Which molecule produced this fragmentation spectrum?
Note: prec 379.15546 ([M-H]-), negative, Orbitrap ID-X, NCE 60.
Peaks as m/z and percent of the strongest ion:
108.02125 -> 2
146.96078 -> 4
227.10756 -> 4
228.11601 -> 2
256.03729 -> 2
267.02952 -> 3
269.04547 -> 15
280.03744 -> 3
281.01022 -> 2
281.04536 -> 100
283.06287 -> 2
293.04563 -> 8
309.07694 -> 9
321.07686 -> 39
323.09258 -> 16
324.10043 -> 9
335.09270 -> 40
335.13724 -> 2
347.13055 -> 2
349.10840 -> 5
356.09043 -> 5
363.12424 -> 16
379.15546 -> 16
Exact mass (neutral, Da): 380.1624. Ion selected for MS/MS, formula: C23H23O5-. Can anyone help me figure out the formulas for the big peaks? 363.12424 C22H19O5-, 349.10840 C21H17O5-, 324.10043 C19H16O5-, 323.09258 C19H15O5-, 309.07694 C18H13O5-, 293.04563 C17H9O5-, 269.04547 C15H9O5-. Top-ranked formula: C23H24O5. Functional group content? phenol; benzene ring; prenyl. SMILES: CC(C)=CCc1c(O)c(CC=C(C)C)c2oc3c(O)cccc3c(=O)c2c1O. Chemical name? 8-Desoxygartanin. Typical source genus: Garcinia.
